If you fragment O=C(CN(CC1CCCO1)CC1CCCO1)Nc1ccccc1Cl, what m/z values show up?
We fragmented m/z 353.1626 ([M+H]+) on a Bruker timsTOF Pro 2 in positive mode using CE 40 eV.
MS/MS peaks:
strong (>30%): 154.1232 [C9H16NO+] 198.1496 [C11H20NO2+]
medium (5-30%): 70.0652 [C4H8N+] 85.0650 [C5H9O+] 113.0839 [C6H11NO+] 114.0919 [C6H12NO+] 128.1076 [C7H14NO+]
weak (<5%): 67.0543 [C5H7+] 83.0493 [C5H7O+] 84.0807 [C5H10N+] 108.0811 [C7H10N+] 112.0763 [C6H10NO+] 136.1128 [C9H14N+] 170.1180 [C9H16NO2+] 183.1263 [C10H17NO2+]
CCS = 186.0
